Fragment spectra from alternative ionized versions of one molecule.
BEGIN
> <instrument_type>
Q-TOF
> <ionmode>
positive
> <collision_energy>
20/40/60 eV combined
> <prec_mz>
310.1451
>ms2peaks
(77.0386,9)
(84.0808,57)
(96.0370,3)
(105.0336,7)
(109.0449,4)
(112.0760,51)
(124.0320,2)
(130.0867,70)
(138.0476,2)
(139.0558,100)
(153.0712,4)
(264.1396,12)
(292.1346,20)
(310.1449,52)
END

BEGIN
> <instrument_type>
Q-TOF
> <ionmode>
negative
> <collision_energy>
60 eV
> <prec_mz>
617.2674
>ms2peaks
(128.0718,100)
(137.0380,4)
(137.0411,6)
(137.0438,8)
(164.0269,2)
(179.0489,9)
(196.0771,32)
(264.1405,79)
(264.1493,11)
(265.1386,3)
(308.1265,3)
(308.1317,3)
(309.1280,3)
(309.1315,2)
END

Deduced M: 309.1378 from 310.1451 as [M+H]+, 309.1373 from 617.2674 as [2M-H]-.
Which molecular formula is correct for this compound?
C16H20FNO4
Annotated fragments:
from the [M+H]+ precursor, 292.1346 C16H19FNO3+, 139.0558 C8H8FO+, 130.0867 C6H12NO2+, 112.0760 C6H10NO+, 84.0808 C5H10N+
Structure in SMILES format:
COc1ccc(CCC(=O)N2CCCC(C(=O)O)C2)cc1F
